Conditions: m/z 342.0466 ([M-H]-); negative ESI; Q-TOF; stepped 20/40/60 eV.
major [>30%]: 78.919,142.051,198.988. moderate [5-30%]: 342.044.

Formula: C13H18BrN3O3
Diagnostic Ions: 78.919 = bromide
Smiles: Cc1ncc(NC(=O)NC2(CO)CCOC2)c(C)c1Br
Name: 1-(5-bromo-4,6-dimethylpyridin-3-yl)-3-[3-(hydroxymethyl)oxolan-3-yl]urea
